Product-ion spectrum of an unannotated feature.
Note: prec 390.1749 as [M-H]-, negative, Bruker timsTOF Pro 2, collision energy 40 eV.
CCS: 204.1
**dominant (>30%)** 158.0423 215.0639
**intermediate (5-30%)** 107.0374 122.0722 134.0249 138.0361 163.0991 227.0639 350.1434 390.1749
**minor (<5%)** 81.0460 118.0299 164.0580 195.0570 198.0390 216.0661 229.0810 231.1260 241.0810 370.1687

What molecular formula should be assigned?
C19H23F2N5O2
Proposed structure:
O=C(CN1CCCC(c2nncn2C2CC2)C1)Nc1ccc(OC(F)F)cc1
